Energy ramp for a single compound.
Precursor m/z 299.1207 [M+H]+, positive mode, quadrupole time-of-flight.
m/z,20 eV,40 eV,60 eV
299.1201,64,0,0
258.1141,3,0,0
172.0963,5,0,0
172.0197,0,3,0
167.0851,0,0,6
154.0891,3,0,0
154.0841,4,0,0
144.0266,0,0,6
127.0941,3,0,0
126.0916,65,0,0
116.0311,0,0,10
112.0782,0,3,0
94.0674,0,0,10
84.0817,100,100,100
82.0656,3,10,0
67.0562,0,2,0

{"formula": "C14H16F2N2O3", "smiles": "CC(=O)N1CCC(C)(C(=O)Nc2cc(F)cc(F)c2O)C1"}
